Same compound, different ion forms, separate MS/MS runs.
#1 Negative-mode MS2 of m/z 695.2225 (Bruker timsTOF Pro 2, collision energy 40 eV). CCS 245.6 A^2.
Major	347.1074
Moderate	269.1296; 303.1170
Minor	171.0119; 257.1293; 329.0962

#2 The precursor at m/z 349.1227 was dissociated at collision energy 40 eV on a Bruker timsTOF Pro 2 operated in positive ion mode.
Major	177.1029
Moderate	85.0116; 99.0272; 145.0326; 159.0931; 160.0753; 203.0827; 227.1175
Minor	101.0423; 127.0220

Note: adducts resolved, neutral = 348.1149 from 695.2225 as [2M-H]-, 348.1154 from 349.1227 as [M+H]+.
Question: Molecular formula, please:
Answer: C17H20N2O4S
Question: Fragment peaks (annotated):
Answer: from the [2M-H]- precursor, 347.1074 C17H19N2O4S-, 329.0962 C17H17N2O3S-, 303.1170 C16H19N2O2S-, 269.1296 C16H17N2O2-
Question: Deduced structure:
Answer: O=C(CC1(C(=O)O)CCSC1)Nc1cccc(N2CCCC2=O)c1
